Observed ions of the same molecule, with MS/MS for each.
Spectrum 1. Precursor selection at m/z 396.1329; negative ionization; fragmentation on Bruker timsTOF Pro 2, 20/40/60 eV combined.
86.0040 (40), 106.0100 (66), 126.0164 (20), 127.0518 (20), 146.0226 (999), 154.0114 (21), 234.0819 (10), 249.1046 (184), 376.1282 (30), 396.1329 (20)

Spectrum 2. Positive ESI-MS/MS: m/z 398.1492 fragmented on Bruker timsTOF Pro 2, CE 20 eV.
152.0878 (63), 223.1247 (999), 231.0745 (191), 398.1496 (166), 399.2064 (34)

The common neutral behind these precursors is 397.1402 from 396.1329 as [M-H]-, 397.1419 from 398.1492 as [M+H]+.
1. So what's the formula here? C19H19F4N3O2
2. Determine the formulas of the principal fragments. from the [M+H]+ precursor, 231.0745 C10H10F3N2O+; 223.1247 C12H16FN2O+
3. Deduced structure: CN(CC(=O)NCCc1ccc(F)cc1)CC(=O)Nc1ccc(F)c(F)c1F
